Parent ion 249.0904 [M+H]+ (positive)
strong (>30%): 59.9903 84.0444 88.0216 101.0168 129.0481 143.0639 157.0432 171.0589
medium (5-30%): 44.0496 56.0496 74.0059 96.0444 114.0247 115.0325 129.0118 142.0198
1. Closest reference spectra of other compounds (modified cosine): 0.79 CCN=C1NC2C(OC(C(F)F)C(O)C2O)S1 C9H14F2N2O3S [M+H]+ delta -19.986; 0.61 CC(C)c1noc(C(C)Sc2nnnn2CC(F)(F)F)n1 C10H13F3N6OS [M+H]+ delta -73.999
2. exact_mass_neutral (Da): 248.0831
3. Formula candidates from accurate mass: C9H16N2O4S (+0.2 ppm), C17H12O2 (-2.4 ppm), C12H12F4O (+2.8 ppm), C9H14ClFN4O (-3.6 ppm), C6H14F2N2O6 (+4.6 ppm); 10 CHNOPSFCl formulas within 5 ppm
4. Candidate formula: C9H16N2O4S
5. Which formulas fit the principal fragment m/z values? 171.0589 C7H11N2OS+; 157.0432 C6H9N2OS+; 143.0639 C6H11N2S+; 129.0481 C5H9N2S+; 101.0168 C3H5N2S+; 88.0216 C3H6NS+; 59.9903 CH2NS+; 56.0496 C3H6N+
6. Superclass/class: Carbohydrates and carbohydrate conjugates
7. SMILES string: CCNC1=NC2C(OC(CO)C(O)C2O)S1
8. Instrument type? Orbitrap ID-X
9. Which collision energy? NCE 60%
